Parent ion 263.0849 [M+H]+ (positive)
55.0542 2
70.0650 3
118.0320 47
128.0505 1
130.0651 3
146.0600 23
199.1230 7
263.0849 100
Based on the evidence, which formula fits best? C13H14N2O2S. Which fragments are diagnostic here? 70.0650 = pyrrolinium (proline/pyrrolidine immonium). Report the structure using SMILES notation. O=S(=O)(c1ccc2ccccc2n1)N1CCCC1. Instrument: Orbitrap ID-X. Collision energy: NCE 20%.
